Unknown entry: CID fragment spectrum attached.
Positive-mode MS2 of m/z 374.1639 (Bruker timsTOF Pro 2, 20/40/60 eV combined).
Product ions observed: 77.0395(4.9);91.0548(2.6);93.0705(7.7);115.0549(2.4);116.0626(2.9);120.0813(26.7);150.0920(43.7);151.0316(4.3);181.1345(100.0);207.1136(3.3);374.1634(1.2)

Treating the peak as [M+H]+ leaves a neutral of 374.1639 - 1.0073 = 373.1566 Da.
74 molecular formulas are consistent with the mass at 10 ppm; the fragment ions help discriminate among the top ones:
C16H25FN3O4P -0.1 ppm, 100%
C15H21F2N5O4 +1.2 ppm, 98%
C20H24ClN3O2 +2.5 ppm, 98%
C19H24N3O3P +2.9 ppm, 100%
C20H24ClN3O2 or C19H24N3O3P? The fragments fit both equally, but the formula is C20H24ClN3O2 (+2.5 ppm, RDBE 10).
Interpretation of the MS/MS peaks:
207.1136 C11H15N2O2+, loss of C9H10ClN
181.1345 C10H17N2O+, loss of C10H8ClNO
151.0316 C9H8Cl+, loss of C11H17N3O2
150.0920 C9H12NO+, loss of C11H13ClN2O
120.0813 C8H10N+, loss of C12H15ClN2O2
77.0395 C6H5+, loss of C14H20ClN3O2; phenyl
Solution: 3-(4-chloro-2,3-dihydro-1H-inden-1-yl)-1-[(4-methoxy-3,5-dimethylpyridin-2-yl)methyl]-1-methylurea (C20H24ClN3O2), SMILES COc1c(C)cnc(CN(C)C(=O)NC2CCc3c(Cl)cccc32)c1C.
